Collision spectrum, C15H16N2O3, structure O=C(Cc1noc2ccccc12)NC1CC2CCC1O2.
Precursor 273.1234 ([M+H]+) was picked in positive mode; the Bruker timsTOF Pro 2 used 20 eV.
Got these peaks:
abundant, over 30%: 273.124 [C15H17N2O3+]
less abundant, 5 to 30%: 79.055 [C6H7+]; 96.082 [C6H10N+]; 97.066 [C6H9O+]; 114.093 [C6H12NO+]; 160.040 [C9H6NO2+]; 177.067 [C9H9N2O2+]; 255.114 [C15H15N2O2+]
Ion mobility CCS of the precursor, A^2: 165.6
